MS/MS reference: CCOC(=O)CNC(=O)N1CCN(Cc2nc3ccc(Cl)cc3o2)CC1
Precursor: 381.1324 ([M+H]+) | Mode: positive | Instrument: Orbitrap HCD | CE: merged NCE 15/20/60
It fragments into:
252.090 (999), 99.091 (649), 166.006 (109), 70.065 (98), 56.049 (77), 44.049 (22), 84.068 (22)
